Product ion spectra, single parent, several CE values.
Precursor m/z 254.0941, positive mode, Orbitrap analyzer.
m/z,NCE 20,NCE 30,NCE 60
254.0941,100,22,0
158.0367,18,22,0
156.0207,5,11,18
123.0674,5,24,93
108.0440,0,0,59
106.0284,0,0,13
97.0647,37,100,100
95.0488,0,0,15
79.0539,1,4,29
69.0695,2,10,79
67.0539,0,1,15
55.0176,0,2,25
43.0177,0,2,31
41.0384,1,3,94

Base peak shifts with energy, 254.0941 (C13H17ClNO2+) first, then 97.0647 (C6H9O+) at the top of the ramp.
Which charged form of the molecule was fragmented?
[M+H]+
Assign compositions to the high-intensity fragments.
158.0367 C7H9ClNO+; 156.0207 C7H7ClNO+; 123.0674 C7H9NO+; 108.0440 C6H6NO+; 106.0284 C6H4NO+; 97.0647 C6H9O+; 95.0488 C6H7O+; 79.0539 C6H7+
Give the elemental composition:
C13H16ClNO2
Suggested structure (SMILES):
COc1ccc(NC(=O)C2CC2(C)C)cc1Cl
